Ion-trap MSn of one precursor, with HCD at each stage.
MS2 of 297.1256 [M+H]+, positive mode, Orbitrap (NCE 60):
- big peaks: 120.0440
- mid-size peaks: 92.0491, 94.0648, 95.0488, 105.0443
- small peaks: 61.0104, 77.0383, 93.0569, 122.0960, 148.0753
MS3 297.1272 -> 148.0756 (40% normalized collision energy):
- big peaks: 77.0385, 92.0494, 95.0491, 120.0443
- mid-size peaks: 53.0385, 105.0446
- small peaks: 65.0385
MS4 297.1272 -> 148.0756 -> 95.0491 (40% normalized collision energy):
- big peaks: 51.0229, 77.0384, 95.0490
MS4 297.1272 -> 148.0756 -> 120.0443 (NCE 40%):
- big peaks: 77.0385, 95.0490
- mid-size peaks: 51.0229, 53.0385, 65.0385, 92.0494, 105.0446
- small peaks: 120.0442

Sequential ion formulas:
C14H21N2O3S+ -(C5H11NO2S)-> C9H10NO+ -(C3H3N)-> C6H7O+
C14H21N2O3S+ -(C5H11NO2S)-> C9H10NO+ -(C2H4)-> C7H6NO+
Molecular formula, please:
C14H20N2O3S
Structural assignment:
C(=O)(NC(CCSC)C(=O)O)N(CC)c1ccccc1
